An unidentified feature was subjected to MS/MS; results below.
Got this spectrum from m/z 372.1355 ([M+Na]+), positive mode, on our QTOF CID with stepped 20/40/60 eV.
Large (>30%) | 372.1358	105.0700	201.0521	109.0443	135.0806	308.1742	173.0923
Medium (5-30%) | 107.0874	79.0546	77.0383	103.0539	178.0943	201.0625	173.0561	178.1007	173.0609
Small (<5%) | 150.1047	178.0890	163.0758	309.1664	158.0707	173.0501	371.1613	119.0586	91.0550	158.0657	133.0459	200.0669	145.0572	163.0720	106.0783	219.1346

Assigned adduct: [M+Na]+. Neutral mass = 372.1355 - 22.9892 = 349.1463 Da.
Mass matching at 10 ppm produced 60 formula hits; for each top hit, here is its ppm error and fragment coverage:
C17H23N3O3S +0.8 ppm, 99%
C14H24FN3O4S -2.5 ppm, 100%
C11H24N7O2PS +3.7 ppm, 99%
C14H22ClF2N5O -5.2 ppm, 91%
Rather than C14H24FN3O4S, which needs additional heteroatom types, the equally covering C17H23N3O3S is selected (+0.8 ppm, RDBE 8).
Working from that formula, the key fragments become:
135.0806 C9H11O+, loss of C8H12N3NaO2S
105.0700 C8H9+, loss of C9H14N3NaO3S
103.0539 C8H7+, loss of C9H16N3NaO3S
79.0546 C6H7+, loss of C11H16N3NaO3S
77.0383 C6H5+, loss of C11H18N3NaO3S; phenyl
Match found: C17H23N3O3S / COc1ccc(C)cc1CS(=O)(=O)Cc1nnc(C2CCC2)n1C
